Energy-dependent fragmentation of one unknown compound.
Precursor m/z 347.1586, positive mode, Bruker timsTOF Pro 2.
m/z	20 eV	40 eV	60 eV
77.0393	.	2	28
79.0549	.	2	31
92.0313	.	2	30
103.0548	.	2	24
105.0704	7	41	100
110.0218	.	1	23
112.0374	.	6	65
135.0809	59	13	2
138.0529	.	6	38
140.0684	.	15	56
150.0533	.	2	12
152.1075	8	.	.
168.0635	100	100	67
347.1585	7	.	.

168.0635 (C6H9F3NO+) is most intense at low collision energy but is overtaken by 105.0704 (C8H9+) at high collision energy.
- How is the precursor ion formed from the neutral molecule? [M+H]+
- Which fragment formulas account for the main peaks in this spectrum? 168.0635 C6H9F3NO+, 150.0533 C6H7F3N+, 140.0684 C5H9F3N+, 138.0529 C5H7F3N+, 135.0809 C9H11O+, 112.0374 C3H5F3N+, 110.0218 C3H3F3N+, 105.0704 C8H9+
- Elemental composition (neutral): C16H21F3N2O3
- Assigned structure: COc1c(C)cccc1CNC(=O)C1COCCN1CC(F)(F)F
